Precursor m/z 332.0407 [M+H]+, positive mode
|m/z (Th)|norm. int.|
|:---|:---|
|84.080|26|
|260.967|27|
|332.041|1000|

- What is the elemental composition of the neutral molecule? C14H19BrClNO
- Structure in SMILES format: Clc1cc(Br)ccc1OCCCCN1CCCC1
- Instrument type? Orbitrap ID-X
- Collision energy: NCE 20
